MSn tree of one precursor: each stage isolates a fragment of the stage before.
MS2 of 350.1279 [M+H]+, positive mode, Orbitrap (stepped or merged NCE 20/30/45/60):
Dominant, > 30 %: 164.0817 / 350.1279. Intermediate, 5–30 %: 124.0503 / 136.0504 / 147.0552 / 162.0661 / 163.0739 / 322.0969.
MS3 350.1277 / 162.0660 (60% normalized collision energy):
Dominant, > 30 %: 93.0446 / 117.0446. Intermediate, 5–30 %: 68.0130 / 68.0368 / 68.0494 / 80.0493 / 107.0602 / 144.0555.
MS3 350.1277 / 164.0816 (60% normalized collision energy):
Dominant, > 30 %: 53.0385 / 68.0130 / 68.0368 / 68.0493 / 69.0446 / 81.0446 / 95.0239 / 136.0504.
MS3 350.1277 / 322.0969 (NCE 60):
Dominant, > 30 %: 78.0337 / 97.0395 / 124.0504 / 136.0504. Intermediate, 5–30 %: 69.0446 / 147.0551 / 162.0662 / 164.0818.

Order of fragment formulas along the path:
C15H20N5O3S+, minus C7H12N2O2S gives C8H8N3O+
C15H20N5O3S+, minus C7H10N2O2S gives C8H10N3O+
C15H20N5O3S+, minus C2H4 gives C13H16N5O3S+
FORMULA: C15H19N5O3S
NAME: N-[1-(3-ETHOXYPYRAZIN-2-YL)PYRROLIDIN-3-YL]PYRIDINE-3-SULFONAMIDE
SMILES: CCOc1nccnc1N1CCC(NS(=O)(=O)c2cccnc2)C1
